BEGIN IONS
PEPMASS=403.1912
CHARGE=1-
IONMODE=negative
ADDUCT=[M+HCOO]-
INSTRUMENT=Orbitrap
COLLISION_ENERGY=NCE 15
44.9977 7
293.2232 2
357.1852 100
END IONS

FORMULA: C17H30N2O4S
FRAGMENTS: 357.1852 C17H29N2O4S-
NEUTRAL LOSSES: CH2O2 (formic acid from the adduct) to 357.1852
RDBE: 4
GROUPS: amide, sulfone
SMILES: CC(=O)N1CC2(C1)C(C(=O)NC(C)(C)CC(C)(C)C)CCS2(=O)=O
